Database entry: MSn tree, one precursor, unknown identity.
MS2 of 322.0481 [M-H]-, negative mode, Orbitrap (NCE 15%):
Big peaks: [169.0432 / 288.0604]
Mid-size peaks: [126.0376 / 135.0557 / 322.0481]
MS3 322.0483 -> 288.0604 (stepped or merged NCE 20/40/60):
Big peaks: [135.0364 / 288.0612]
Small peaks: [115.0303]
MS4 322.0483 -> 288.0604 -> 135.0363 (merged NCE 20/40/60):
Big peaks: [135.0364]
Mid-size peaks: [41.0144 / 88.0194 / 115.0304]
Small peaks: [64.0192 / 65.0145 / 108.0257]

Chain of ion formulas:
C14H13FN3OS2- -(H2S)-> C14H11FN3OS-
- Elemental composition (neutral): C14H14FN3OS2
- Suggested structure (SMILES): Cc1sc(NC(=S)Nc2ccc(F)cc2)c(C(N)=O)c1C
